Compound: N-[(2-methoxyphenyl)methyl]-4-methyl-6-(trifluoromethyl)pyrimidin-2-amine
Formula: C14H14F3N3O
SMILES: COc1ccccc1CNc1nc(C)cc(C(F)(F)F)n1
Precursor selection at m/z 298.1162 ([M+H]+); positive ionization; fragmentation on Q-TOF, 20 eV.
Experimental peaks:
91.0543|9 C7H7+,
93.0700|3 C7H9+,
121.0652|100 C8H9O+,
190.0593|21 C7H7F3N3+,
298.1164|5 C14H15F3N3O+
